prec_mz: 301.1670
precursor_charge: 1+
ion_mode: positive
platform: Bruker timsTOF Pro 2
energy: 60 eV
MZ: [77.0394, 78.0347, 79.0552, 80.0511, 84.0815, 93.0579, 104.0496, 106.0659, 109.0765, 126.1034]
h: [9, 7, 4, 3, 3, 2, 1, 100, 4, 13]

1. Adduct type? [M+H]+
2. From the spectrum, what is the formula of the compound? C16H20N4O2
3. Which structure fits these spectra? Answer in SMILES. c1(C)nc(C2CCCN(C(=O)CCc3ccncc3)C2)no1
